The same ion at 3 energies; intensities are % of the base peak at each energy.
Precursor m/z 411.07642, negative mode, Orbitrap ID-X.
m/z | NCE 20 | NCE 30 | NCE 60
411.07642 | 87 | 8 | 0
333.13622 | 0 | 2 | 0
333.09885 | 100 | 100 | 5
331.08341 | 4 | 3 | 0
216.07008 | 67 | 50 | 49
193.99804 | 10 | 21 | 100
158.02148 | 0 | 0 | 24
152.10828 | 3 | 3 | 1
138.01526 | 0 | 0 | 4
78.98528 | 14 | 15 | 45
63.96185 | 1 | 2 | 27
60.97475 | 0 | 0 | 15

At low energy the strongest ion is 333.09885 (C15H17ClF3N2O-), but at high energy 193.99804 (C7H4ClF3N-) outgrows it.
{"adduct": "[M-H]-", "fragments": "333.09885 C15H17ClF3N2O-, 216.07008 C9H14NO3S-, 193.99804 C7H4ClF3N-, 78.98528 CH3O2S-, 63.96185 O2S-, 60.97475 CHOS-", "formula": "C16H20ClF3N2O3S", "smiles": "CS(=O)(=O)N(CC(=O)Nc1cc(C(F)(F)F)ccc1Cl)C1CCCCC1"}
